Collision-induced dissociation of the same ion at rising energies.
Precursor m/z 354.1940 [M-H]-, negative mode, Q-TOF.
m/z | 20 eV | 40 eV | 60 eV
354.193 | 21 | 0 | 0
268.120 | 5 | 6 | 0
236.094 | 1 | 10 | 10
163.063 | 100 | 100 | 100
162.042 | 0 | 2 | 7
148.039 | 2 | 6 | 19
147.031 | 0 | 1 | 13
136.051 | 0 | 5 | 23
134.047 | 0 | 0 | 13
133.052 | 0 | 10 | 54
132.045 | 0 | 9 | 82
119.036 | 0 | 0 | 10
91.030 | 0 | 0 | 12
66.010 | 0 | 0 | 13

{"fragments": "236.094 C13H10N5-; 163.063 C7H7N4O-; 147.031 C6H3N4O-; 133.052 C6H5N4-; 119.036 C5H3N4-", "formula": "C19H25N5O2", "name": "1-{benzyl[5-(methoxymethyl)-[1,2,4]triazolo[1,5-a]pyrimidin-7-yl]amino}-2-methylbutan-2-ol", "smiles": "CCC(C)(O)CN(Cc1ccccc1)c1cc(COC)nc2ncnn12"}
